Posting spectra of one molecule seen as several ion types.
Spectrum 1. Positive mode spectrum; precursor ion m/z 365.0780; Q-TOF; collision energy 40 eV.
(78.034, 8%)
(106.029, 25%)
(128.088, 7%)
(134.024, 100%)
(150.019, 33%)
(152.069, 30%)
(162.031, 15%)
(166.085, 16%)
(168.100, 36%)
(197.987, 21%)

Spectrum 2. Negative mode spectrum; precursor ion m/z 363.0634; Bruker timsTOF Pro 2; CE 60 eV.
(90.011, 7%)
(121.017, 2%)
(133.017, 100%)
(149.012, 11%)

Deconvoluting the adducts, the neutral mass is 364.0707 from 365.0780 as [M+H]+, 364.0707 from 363.0634 as [M-H]-.
FORMULA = C14H15F3N2O4S
FRAGMENTS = from the [M-H]- precursor, 133.017 C7H3NO2-
SMILES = CC1C(C(F)(F)F)CCCN1S(=O)(=O)c1ccc2[nH]c(=O)oc2c1
